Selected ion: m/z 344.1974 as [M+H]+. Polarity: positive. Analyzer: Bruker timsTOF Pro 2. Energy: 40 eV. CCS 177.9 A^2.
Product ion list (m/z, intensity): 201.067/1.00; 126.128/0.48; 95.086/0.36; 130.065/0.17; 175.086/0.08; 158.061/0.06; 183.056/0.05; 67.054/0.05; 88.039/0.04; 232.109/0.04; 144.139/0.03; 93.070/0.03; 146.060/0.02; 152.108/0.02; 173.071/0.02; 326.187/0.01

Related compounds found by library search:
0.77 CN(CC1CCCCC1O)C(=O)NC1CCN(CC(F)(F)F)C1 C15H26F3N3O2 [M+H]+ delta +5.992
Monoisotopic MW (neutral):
343.1896
Formulas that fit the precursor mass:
C19H25N3O3 (+1.5 ppm), C16H29ClF3NO (+3.3 ppm), C12H30FN5OS2 (+7.4 ppm); 39 CHNOPSFCl formulas within 10 ppm
Proposed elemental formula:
C19H25N3O3
Peak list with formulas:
201.067 C11H9N2O2+; 126.128 C8H16N+; 95.086 C7H11+
Elucidated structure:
CN(CC1CCCCC1O)C(=O)NCc1cc(=O)[nH]c2ccccc12
